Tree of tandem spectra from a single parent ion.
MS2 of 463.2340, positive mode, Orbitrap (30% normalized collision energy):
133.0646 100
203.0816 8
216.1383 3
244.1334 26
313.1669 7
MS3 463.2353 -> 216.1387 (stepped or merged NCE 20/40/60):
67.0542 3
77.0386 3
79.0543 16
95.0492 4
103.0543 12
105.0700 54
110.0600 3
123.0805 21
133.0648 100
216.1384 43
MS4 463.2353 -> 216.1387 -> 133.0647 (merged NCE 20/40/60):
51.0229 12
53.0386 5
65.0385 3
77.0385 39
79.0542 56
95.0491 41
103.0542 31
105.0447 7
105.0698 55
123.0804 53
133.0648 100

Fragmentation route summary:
C26H31N4O4+ -(C12H13N3O3)-> C14H18NO+ -(C5H9N)-> C9H9O+
1. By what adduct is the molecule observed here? [M+H]+
2. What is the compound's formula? C26H30N4O4
3. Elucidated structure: Cc1cc(C)cc(C(=O)N2CCCC(C(=O)NCc3cccc(C4(C)NC(=O)NC4=O)c3)C2)c1
